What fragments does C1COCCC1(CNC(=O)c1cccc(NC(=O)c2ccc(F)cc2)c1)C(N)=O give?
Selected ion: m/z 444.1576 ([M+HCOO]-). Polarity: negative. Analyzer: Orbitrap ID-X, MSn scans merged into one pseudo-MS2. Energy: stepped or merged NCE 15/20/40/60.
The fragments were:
41.9985: 13% CNO-
80.0507: 2% C5H6N-
95.0305: 2% C6H4F-
98.0614: 4% C5H8NO-
108.0458: 3% C6H6NO-
110.0614: 9% C6H8NO-
126.0564: 5% C6H8NO2-
128.0720: 14% C6H10NO2-
145.0411: 2% C8H5N2O-
173.0359: 16% C9H5N2O2-
214.0677: 2% C13H9FNO-
267.0579: 9%
269.0733: 40% C15H10FN2O2-
398.1520: 100% C21H21FN3O4-
